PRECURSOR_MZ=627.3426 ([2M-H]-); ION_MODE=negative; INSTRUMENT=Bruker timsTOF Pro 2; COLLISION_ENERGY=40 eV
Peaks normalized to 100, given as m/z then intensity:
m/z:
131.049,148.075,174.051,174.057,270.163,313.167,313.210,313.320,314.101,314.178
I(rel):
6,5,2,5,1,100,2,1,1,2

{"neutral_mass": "314.1743", "precursor_ion": "C34H43N8O4-", "fragments": "313.167 C17H21N4O2-; 174.057 C10H8NO2-; 148.075 C9H10NO-; 131.049 C9H7O-", "formula": "C17H22N4O2", "rdbe": "9", "groups": "phenol, urea, benzene ring, pyrazole", "smiles": "CC(C)Cn1cc(NC(=O)NC2CCc3c(O)cccc32)cn1"}
